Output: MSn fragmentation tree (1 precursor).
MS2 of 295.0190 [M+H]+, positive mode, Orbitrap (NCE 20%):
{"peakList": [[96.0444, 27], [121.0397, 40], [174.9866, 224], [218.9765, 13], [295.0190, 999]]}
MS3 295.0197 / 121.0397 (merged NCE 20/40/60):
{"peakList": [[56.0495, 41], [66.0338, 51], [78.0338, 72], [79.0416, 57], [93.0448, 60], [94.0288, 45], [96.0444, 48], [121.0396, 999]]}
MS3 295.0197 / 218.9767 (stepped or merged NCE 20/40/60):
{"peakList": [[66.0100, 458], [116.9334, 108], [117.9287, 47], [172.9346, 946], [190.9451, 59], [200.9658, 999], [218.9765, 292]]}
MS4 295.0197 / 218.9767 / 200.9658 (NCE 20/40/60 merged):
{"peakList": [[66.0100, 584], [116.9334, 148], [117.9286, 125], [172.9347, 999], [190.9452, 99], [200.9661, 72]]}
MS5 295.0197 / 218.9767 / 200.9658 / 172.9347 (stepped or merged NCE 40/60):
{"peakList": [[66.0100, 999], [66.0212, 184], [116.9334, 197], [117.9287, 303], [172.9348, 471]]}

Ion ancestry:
C11H12BrN4O+, minus C5H7BrN2 gives C6H5N2O+
{"formula": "C11H11BrN4O", "smiles": "CCn1cc(Br)c(C(=O)Nc2cccnc2)n1"}
